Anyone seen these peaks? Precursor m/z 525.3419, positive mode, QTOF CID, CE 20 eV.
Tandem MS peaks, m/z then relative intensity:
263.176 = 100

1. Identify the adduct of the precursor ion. [2M+H]+
2. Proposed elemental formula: C15H22N2O2
3. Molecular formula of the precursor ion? C30H45N4O4+
4. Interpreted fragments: 263.176 C15H23N2O2+
